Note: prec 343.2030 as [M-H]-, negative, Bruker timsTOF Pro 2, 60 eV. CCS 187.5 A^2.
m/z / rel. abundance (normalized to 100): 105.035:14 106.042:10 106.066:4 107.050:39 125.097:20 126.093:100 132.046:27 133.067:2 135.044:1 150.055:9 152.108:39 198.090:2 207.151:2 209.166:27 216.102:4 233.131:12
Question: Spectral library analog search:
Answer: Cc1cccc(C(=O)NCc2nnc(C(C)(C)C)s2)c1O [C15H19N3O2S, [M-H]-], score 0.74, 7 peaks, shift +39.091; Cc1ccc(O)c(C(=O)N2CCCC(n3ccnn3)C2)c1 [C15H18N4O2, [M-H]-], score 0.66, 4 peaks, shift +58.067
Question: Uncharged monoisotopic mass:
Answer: 344.2100
Question: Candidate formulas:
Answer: C20H28N2O3 (+0.8 ppm), C15H31F3N2OS (-1.9 ppm), C18H33O4P (-4.0 ppm), C18H25FN6 (-6.4 ppm); 27 CHNOPSFCl formulas within 10 ppm
Question: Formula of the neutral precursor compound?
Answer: C20H28N2O3
Question: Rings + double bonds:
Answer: 8
Question: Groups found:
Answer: amide, phenol, benzene ring, piperidine
Question: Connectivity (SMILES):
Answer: Cc1ccc(O)c(C(=O)N2CCC(NC(=O)C3CCCCC3)CC2)c1
